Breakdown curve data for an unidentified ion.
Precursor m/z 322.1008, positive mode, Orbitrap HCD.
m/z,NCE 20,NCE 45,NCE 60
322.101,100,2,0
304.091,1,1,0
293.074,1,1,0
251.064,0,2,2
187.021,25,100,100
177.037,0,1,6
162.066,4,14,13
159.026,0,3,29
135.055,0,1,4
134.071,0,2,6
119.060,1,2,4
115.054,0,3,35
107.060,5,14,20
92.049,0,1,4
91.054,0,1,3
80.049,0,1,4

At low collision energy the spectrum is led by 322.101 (C18H16N3OS+); at high energy, 187.021 (C11H7OS+) takes over.
ADDUCT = [M+H]+
FRAGMENTS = 187.021 C11H7OS+; 162.066 C8H8N3O+; 159.026 C10H7S+; 107.060 C6H7N2+
FORMULA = C18H15N3OS
SMILES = O=C(c1ccc(-c2ccsc2)cc1)N1CCc2ncncc2C1
